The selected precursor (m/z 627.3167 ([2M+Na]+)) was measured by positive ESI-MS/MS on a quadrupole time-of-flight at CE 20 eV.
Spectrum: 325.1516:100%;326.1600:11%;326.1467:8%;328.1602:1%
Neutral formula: C17H22N2O3
Annotated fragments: 325.1516 C17H22N2NaO3+
